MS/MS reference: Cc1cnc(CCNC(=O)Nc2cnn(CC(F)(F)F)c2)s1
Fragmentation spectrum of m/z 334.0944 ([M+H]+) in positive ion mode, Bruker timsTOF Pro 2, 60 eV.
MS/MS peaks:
126.038 100
73.011 61
114.038 48 C5H8NS+
113.030 15
110.022 11
128.033 6
75.007 4
169.043 3 C7H9N2OS+
122.035 3 C5H4N3O+
116.033 3
83.011 2 C2H2F3+
